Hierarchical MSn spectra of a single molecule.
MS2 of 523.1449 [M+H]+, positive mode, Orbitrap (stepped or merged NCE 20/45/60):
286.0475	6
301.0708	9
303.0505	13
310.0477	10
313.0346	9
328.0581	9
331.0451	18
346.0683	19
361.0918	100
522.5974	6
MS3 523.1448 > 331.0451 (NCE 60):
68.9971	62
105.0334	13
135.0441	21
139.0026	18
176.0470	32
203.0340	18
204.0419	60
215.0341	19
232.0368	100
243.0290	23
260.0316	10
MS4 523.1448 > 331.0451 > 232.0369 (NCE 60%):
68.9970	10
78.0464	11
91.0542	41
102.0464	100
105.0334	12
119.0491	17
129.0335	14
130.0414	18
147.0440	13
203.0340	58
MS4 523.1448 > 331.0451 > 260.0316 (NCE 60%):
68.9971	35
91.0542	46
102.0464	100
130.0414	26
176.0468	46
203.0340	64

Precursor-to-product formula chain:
C24H27O13+ -(C8H16O5)-> C16H11O8+ -(C4H3O3)-> C12H8O5+
C24H27O13+ -(C8H16O5)-> C16H11O8+ -(C3H3O2)-> C13H8O6+
Give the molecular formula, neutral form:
C24H26O13
Elucidated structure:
COc1cc(OC)c(-c2coc3cc(OC4OC(CO)C(O)C(O)C4O)c(OC)c(O)c3c2=O)cc1O
